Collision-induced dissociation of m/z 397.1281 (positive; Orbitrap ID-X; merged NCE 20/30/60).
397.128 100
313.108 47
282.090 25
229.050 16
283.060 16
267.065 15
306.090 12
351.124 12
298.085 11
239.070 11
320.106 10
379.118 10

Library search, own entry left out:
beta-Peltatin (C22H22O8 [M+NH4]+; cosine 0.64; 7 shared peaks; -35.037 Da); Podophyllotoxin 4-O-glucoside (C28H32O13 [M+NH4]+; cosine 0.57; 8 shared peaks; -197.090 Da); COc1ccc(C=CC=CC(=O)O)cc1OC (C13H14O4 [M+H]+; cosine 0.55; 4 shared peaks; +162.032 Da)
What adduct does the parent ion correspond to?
[M+H-H2O]+
Q: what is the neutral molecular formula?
C22H22O8
Which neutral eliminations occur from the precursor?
CH2O2 (formic acid (or H2O + CO)) to 351.124
From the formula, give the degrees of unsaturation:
12
Pathway, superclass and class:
Shikimates and Phenylpropanoids; Lignans; Arylnaphthalene and aryltetralin lignans
Title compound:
(-)-epipodophyllotoxin
Write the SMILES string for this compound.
COc1cc(C2c3cc4c(cc3C(O)C3COC(=O)C23)OCO4)cc(OC)c1OC
